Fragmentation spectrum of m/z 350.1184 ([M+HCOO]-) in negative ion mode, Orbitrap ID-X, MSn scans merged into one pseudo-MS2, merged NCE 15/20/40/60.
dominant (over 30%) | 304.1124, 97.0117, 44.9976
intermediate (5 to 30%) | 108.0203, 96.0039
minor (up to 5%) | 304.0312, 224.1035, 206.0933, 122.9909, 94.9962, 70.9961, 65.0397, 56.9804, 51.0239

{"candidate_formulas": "C23H15N (-0.8 ppm), C15H19N3O2S (+1.3 ppm), C12H20FN3O3S (-2.4 ppm); 21 CHNOPSFCl formulas within 5 ppm", "formula": "C15H19N3O2S", "fragments": "304.1124 C15H18N3O2S-, 97.0117 C5H5S-, 96.0039 C5H4S-", "smiles": "O=C(Cc1cccs1)Nc1cnn(CC2CCOCC2)c1"}
